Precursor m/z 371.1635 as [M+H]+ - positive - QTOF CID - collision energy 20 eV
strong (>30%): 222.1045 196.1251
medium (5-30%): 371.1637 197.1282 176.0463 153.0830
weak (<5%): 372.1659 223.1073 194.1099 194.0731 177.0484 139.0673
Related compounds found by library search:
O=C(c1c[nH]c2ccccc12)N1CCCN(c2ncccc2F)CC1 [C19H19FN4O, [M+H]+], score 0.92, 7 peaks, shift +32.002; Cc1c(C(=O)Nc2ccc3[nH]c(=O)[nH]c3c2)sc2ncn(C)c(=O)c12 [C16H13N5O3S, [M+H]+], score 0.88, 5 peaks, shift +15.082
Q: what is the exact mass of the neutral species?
370.1554
Candidate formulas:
C13H22F4N6S (-0.1 ppm), C12H27ClN6O3S (+2.3 ppm), C18H19FN6O2 (+2.4 ppm), C15H23ClF4N4 (+4.0 ppm), C19H24F2O5 (-8.0 ppm); 83 CHNOPSFCl formulas within 10 ppm
Write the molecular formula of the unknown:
C18H19FN6O2
For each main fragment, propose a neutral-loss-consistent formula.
222.1045 C11H13FN3O+, 196.1251 C10H15FN3+, 176.0463 C8H6N3O2+, 153.0830 C8H10FN2+, 139.0673 C7H8FN2+
Functional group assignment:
methoxy; nitrile; urea; pyridine; aryl fluoride
Which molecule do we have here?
N-(5-cyano-6-methoxypyridin-3-yl)-4-(3-fluoropyridin-2-yl)-1,4-diazepane-1-carboxamide
Structure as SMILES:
COc1ncc(NC(=O)N2CCCN(c3ncccc3F)CC2)cc1C#N
